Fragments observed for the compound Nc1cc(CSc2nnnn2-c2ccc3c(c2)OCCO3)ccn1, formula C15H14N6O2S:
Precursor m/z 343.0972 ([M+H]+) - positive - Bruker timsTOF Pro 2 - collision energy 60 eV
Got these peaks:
139.0330 (int. 100.0) C6H7N2S+
94.0532 (int. 92.2) C5H6N2+
95.0610 (int. 66.7) C5H7N2+
122.0064 (int. 19.4) C6H4NS+
93.0455 (int. 16.5) C5H5N2+
78.0345 (int. 12.8) C5H4N+
108.0689 (int. 7.8) C6H8N2+
94.9959 (int. 4.7)
77.0270 (int. 2.7) C5H3N+
67.0425 (int. 2.2)
